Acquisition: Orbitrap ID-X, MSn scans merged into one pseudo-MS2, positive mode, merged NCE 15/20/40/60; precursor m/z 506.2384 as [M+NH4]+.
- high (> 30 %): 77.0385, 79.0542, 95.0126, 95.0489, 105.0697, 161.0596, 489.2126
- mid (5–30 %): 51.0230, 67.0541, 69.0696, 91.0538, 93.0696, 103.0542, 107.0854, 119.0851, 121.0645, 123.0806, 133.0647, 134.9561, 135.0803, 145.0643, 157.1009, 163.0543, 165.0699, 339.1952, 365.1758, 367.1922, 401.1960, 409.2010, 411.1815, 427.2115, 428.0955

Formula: C26H32O9
Np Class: Terpenoids > Triterpenoids > Limonoids
Smiles: CC1(C)OC(=O)CC(O)C2(C)C1CC(=O)C1(C)C2C(O)CC2(C)C(c3ccoc3)OC(=O)C3OC321
